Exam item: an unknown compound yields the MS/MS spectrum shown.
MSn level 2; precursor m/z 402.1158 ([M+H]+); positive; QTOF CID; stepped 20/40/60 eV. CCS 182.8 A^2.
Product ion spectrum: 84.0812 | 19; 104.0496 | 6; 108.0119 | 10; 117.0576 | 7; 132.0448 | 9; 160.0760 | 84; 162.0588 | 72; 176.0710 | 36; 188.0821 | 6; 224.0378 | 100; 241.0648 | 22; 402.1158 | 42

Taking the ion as [M+H]+, the neutral mass is 402.1158 - 1.0073 = 401.1085 Da.
Accurate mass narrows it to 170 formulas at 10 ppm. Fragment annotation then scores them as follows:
C16H20F5NO3S +0.3 ppm, 100%
C14H17F2N7O3S +0.9 ppm, 100%
C16H23N3O5S2 +1.5 ppm, 100%
Tied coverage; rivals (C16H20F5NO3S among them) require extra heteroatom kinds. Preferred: C16H23N3O5S2, +1.5 ppm, RDBE 7.
Subformula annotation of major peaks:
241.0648 C10H13N2O3S+, loss of C6H11NO2S
224.0378 C10H10NO3S+, loss of C6H14N2O2S
162.0588 C6H12NO2S+, loss of C10H12N2O3S
160.0760 C10H10NO+, loss of C6H14N2O4S2
84.0812 C5H10N+, loss of C11H14N2O5S2; tetrahydropyridinium (piperidine type)
Structure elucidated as CS(=O)(=O)N1CCC(NS(=O)(=O)c2ccc(N3CCCC3=O)cc2)CC1; its formula is C16H23N3O5S2.
